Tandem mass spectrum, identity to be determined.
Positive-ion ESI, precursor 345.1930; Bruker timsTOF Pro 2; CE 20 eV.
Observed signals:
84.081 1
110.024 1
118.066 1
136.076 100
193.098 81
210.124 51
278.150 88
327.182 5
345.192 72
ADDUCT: [M+H]+
FRAGMENTS: 327.182 C18H23N4O2+; 278.150 C14H20N3O3+; 210.124 C10H16N3O2+; 193.098 C10H13N2O2+; 136.076 C8H10NO+
FORMULA: C18H24N4O3
RDBE: 9
SMILES: Cc1cc(C(=O)N2CCCC(NC(=O)CCCn3cccc3)C2)on1
